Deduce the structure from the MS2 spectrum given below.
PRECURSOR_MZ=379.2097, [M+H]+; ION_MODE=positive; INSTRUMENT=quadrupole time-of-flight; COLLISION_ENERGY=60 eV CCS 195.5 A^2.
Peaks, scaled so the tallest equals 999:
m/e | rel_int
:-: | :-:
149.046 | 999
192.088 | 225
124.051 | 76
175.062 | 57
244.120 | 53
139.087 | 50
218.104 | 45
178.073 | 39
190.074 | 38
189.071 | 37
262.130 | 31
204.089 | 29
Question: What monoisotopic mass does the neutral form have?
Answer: 378.2016
Question: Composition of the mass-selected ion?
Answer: C17H27N6O4+
Question: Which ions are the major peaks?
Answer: 244.120 C12H14N5O+, 218.104 C10H12N5O+, 192.088 C8H10N5O+, 190.074 C8H8N5O+, 178.073 C7H8N5O+, 175.062 C8H7N4O+, 149.046 C6H5N4O+, 139.087 C7H11N2O+
Question: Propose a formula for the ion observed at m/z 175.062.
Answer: C8H7N4O+
Question: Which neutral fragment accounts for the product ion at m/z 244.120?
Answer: C5H13NO3
Question: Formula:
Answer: C17H26N6O4
Question: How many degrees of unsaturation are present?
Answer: 8
Question: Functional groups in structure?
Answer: amide, aniline nitrogen, morpholine, pyrazole, pyrimidine
Question: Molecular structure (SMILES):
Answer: CC(C)OCC(=O)NCC1(C)CN(c2nc3c(cnn3C)c(=O)[nH]2)CCO1
